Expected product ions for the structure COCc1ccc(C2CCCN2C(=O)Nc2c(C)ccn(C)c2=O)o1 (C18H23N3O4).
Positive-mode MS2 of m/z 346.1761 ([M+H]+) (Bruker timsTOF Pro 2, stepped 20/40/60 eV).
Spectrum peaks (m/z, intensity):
- abundant: 165.067 [C8H9N2O2+]; 139.087 [C7H11N2O+]
- less abundant: 150.092 [C9H12NO+]; 272.140 [C15H18N3O2+]; 121.066 [C8H9O+]; 314.151 [C17H20N3O3+]; 182.118 [C10H16NO2+]; 137.072 [C7H9N2O+]; 109.077 [C6H9N2+]; 133.065 [C9H9O+]; 107.051 [C7H7O+]; 176.072 [C10H10NO2+]; 105.070 [C8H9+]
- low abundance: 124.064 [C6H8N2O+]; 91.055 [C7H7+]; 77.039 [C6H5+]
